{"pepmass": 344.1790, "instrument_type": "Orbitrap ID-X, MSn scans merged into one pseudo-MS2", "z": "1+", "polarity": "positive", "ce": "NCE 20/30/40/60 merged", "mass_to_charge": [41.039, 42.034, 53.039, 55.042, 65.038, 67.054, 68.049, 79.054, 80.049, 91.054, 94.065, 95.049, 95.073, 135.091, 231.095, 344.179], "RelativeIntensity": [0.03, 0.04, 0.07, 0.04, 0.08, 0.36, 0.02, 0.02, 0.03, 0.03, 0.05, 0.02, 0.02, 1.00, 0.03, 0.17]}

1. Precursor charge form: [M+H]+
2. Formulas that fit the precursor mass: C19H25N3OS (-0.3 ppm), C13H24F3N3O4 (-0.5 ppm), C11H27ClFN7S (-1.2 ppm), C12H22FN9S (+4.2 ppm), C20H26NO2P (+4.7 ppm); 19 CHNOPSFCl formulas within 5 ppm
3. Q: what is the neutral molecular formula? C19H25N3OS
4. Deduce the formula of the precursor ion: C19H26N3OS+
5. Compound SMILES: Cn1nc(CN(C(=O)Cc2cccs2)C2CCCC2)c2c1CCC2
